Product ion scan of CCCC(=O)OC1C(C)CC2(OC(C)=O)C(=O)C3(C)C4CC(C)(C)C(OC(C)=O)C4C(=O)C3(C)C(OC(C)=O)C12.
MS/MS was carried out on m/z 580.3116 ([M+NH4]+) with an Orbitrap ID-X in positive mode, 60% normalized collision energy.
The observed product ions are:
MZ | abundance
--- | ---
267.175 | 0.52
239.180 | 0.64
234.141 | 0.48
211.112 | 0.35
197.133 | 0.38
191.107 | 1.00
189.127 | 0.42
187.112 | 0.49
183.117 | 0.39
173.096 | 0.55
171.117 | 0.55
159.117 | 0.35
157.101 | 0.39
145.101 | 0.62
123.080 | 0.79
119.085 | 0.35
95.085 | 0.64
83.049 | 0.59
81.070 | 0.46
79.054 | 0.38
